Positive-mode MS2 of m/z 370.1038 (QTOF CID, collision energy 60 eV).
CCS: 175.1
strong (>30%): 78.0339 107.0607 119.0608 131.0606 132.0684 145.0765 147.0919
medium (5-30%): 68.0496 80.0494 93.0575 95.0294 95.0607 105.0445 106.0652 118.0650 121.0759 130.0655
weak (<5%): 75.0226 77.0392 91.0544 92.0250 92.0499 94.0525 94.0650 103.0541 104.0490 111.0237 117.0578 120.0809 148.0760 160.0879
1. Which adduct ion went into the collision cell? [M+H]+
2. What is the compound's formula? C16H17F2N3O3S
3. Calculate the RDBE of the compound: 9
4. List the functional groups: sulfonamide, benzene ring, pyridine, pyrrolidine
5. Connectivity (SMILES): O=S(=O)(NC1CCN(c2ccccn2)C1)c1ccccc1OC(F)F
6. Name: 2-(difluoromethoxy)-N-[1-(pyridin-2-yl)pyrrolidin-3-yl]benzene-1-sulfonamide
